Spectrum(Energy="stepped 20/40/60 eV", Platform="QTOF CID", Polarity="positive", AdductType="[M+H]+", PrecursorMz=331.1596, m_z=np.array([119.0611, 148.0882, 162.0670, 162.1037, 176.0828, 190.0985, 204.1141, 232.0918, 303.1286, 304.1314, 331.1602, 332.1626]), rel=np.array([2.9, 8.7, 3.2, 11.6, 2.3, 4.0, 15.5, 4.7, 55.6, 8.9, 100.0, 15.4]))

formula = C17H22N4OS
smiles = c1(C2CCC2)nc(C)cc(N2CCOC(c3nc(C)cs3)C2)n1
